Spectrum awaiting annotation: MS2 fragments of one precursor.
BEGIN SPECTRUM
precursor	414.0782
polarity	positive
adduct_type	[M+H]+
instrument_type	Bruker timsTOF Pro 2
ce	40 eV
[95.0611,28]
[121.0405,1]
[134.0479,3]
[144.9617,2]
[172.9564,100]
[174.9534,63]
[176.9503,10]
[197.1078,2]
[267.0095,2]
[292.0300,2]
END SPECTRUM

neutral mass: 413.0698
formula: C21H17Cl2N3O2
rdbe: 14
groups: amide; benzene ring; pyridine; aryl chloride
smiles: O=C(NC(Cc1ccccc1)C(=O)Nc1cccnc1)c1ccc(Cl)cc1Cl
